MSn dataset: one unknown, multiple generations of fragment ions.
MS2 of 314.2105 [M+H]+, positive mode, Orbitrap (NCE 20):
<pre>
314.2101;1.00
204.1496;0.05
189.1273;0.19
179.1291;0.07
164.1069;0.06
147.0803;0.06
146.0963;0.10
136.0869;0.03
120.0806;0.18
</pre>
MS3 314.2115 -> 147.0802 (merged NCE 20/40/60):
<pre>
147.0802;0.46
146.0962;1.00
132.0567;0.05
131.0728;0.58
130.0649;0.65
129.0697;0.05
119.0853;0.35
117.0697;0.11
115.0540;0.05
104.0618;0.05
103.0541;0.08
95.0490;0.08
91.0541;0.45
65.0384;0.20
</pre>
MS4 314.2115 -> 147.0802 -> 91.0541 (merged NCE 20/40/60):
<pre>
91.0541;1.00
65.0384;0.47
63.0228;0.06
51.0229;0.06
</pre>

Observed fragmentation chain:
C20H28NO2+ -(C10H17NO)-> C10H11O+ -(C3H4O)-> C7H7+
Q: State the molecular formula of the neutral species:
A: C20H27NO2
Q: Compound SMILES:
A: Cc1ccc(NCC(O)COc2cc(C)ccc2C(C)C)cc1
